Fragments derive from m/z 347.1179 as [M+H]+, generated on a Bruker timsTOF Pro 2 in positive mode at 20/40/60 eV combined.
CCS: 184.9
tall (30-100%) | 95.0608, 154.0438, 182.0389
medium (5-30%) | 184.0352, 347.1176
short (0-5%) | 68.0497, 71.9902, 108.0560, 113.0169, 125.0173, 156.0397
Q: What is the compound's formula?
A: C16H18N4O3S
Q: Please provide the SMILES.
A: Cc1cc(N)nc(SCC(=O)Nc2ccc3c(c2)OCCCO3)n1
